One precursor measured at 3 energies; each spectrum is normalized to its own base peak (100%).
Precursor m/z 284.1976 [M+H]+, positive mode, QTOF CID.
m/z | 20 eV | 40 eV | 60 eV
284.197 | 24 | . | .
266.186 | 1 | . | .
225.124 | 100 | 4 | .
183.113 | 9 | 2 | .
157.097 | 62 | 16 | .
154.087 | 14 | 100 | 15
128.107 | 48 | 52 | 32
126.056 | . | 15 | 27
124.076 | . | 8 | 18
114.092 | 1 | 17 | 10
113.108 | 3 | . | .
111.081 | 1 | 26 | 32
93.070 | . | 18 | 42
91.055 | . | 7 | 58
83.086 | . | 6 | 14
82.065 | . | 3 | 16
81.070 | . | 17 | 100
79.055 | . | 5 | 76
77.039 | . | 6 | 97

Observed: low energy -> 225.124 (C11H17N2O3+) base peak; high energy -> 81.070 (C6H9+) base peak.
1. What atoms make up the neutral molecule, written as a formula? C14H25N3O3
2. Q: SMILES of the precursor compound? CCCNC(=O)CCNC(=O)N1CCC2(CCOC2)C1
